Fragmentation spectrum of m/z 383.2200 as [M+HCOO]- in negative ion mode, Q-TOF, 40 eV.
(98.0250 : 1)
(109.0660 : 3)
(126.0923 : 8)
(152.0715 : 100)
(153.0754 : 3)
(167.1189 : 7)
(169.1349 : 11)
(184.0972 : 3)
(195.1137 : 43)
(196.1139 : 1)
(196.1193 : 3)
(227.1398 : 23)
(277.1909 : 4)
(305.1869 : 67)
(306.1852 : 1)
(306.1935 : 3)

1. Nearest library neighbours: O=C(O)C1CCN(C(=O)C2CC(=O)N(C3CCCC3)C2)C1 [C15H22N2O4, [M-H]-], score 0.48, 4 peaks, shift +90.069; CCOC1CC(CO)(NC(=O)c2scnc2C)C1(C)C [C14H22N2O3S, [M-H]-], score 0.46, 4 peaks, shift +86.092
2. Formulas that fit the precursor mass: C21H29F3 (-1.0 ppm), C17H35ClO4 (-1.7 ppm), C18H30N2O4 (+3.7 ppm); 24 CHNOPSFCl formulas within 10 ppm
3. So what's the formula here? C18H30N2O4
4. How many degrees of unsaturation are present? 5
5. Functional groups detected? ester; amide; methoxy
6. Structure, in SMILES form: COC(=O)C1CCC(C(=O)NCCNC(=O)CC2CCCC2)CC1
7. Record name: methyl 4-{[2-(2-cyclopentylacetamido)ethyl]carbamoyl}cyclohexane-1-carboxylate
